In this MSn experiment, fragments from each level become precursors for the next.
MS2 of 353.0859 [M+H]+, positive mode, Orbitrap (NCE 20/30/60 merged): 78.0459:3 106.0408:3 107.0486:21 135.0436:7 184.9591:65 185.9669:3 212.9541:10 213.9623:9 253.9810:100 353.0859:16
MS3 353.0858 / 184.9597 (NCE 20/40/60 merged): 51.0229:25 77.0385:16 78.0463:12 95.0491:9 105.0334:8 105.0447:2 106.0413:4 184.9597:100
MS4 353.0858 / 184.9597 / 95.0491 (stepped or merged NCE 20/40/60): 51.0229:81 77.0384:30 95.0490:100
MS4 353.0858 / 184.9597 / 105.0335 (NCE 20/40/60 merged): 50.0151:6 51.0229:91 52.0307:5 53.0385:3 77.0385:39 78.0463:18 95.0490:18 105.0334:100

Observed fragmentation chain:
C16H22BrN2O2+, minus C9H16N2O gives C7H6BrO+
Question: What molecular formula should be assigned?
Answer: C16H21BrN2O2
Question: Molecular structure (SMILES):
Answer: O(CC#N)c1c(Br)cc(CNC2CCCCC2)cc1OC
